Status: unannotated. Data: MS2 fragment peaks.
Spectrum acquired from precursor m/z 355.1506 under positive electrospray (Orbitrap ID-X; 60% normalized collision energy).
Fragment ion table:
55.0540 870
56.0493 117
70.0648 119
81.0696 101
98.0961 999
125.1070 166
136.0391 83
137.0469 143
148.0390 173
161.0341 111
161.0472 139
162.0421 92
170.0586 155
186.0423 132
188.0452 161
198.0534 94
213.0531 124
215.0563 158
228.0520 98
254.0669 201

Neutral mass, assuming [M+H]+: 355.1506 - 1.0073 = 354.1433 Da.
Filtering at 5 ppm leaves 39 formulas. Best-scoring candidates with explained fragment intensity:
C14H22ClF3N4O -0.3 ppm, 85%
C12H19ClN10O +0.4 ppm, 97%
C11H19N10O2P +0.9 ppm, 100%
C17H18N6O3 -2.0 ppm, 100%
Candidate C17H18N6O3 preferred (-2.0 ppm, RDBE 12); candidates such as C11H19N10O2P achieve the same coverage only with more heteroatom kinds.
Main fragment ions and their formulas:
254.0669 C12H8N5O2+, loss of C5H11NO
137.0469 C7H7NO2+, loss of C10H12N5O
98.0961 C6H12N+, loss of C11H7N5O3
81.0696 C6H9+, loss of C11H10N6O3
70.0648 C4H8N+, loss of C13H11N5O3
56.0493 C3H6N+, loss of C14H13N5O3
55.0540 C4H7+, loss of C13H12N6O3
Best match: CC1CCCN(c2nc3nonc3nc2Nc2ccc3c(c2)OCO3)C1 [C17H18N6O3]
